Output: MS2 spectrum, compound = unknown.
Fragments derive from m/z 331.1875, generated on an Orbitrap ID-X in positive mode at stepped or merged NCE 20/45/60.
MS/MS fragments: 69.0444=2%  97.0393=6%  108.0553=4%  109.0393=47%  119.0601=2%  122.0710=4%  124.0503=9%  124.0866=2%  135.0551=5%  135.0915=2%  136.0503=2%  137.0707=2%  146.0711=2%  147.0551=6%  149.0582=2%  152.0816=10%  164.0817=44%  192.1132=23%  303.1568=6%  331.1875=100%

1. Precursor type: [M+H]+
2. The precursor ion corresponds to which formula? C16H23N6O2+
3. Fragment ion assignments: 192.1132 C10H14N3O+, 164.0817 C8H10N3O+, 152.0816 C7H10N3O+, 124.0503 C5H6N3O+, 109.0393 C5H5N2O+
4. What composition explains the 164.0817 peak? C8H10N3O+
5. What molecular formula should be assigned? C16H22N6O2
6. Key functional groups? amide; aniline nitrogen; pyrrolidine; pyrazole
7. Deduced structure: CCOc1nccnc1N1CCC(N(C)C(=O)c2ccnn2C)C1
8. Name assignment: N~5~-[1-(3-ETHOXY-2-PYRAZINYL)TETRAHYDRO-1H-PYRROL-3-YL]-N~5~,1-DIMETHYL-1H-PYRAZOLE-5-CARBOXAMIDE
